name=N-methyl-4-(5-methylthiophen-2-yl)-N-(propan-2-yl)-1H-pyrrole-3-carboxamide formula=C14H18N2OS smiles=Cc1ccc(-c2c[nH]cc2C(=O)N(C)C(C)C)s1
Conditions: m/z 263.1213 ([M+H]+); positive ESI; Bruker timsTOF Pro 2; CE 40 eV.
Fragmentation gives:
91.0550 5
117.0583 7
118.0661 18
128.0507 3
129.0581 11
130.0654 6
134.0194 3
135.0274 28
146.0610 3 C9H8NO+
147.0149 4 C8H5NS+
149.0304 3 C8H7NS+
157.0535 7
161.0300 2 C9H7NS+
162.0384 66 C9H8NS+
175.0101 5 C9H5NOS+
188.0404 2 C10H8N2S+
190.0329 100 C10H8NOS+
